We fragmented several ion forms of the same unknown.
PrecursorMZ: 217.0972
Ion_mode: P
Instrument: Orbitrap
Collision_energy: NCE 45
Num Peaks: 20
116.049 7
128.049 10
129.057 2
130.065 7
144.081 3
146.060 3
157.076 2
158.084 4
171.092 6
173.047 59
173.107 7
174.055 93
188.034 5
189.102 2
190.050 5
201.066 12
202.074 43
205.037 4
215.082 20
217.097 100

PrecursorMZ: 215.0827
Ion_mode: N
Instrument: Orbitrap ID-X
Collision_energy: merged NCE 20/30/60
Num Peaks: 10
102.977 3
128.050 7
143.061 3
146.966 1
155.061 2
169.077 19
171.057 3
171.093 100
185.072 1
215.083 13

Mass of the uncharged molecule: 216.0899 from 217.0972 as [M+H]+, 216.0900 from 215.0827 as [M-H]-.
Predicted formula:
C12H12N2O2
What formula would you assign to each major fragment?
from the [M+H]+ precursor, 202.074 C11H10N2O2+; 201.066 C11H9N2O2+; 174.055 C10H8NO2+; 173.047 C10H7NO2+; 128.049 C9H6N+
Report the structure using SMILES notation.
CN(C)c1cc(C(=O)O)c2ccccc2n1
